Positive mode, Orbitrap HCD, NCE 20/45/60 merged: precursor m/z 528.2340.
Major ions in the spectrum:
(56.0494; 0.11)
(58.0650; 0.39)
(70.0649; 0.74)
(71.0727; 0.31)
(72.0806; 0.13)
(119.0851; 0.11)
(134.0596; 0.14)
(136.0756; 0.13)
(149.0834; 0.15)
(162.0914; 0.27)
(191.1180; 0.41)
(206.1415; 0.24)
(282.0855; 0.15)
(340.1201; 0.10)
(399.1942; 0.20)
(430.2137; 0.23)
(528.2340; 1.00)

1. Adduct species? [M+H]+
2. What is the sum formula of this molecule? C26H28F3N7O2
3. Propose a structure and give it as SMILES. COc1cc(N2CCN(C)CC2)ccc1Nc1ncc2c(n1)N(C)c1ccccc1C(=O)N2CC(F)(F)F
4. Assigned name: DCLK1-IN-1
